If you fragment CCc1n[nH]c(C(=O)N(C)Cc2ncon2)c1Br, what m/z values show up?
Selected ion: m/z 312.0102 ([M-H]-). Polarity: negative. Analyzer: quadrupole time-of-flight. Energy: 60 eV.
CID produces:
30-100% at m/z 78.9186.
5-30% at m/z 69.0084,90.0090,172.9688,172.9729.
0-5% at m/z 117.9295.
